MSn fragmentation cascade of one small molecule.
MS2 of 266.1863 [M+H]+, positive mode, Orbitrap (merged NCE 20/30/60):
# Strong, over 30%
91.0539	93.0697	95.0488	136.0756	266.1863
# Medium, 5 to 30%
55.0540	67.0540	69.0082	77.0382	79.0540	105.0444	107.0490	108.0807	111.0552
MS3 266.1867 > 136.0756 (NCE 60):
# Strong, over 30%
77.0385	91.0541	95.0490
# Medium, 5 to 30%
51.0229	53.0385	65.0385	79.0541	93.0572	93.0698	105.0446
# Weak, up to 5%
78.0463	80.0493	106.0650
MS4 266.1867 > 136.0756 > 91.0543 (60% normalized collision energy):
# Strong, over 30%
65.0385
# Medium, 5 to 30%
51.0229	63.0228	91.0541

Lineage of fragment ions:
C14H24N3O2+ -(C6H14N2O)-> C8H10NO+ -(CH3NO)-> C7H7+
Deduce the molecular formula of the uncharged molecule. C14H23N3O2. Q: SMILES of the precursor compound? CCOC1CC2(CCN(c3nc(C(C)C)no3)C2)C1. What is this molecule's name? 2-ethoxy-6-[3-(propan-2-yl)-1,2,4-oxadiazol-5-yl]-6-azaspiro[3.4]octane.
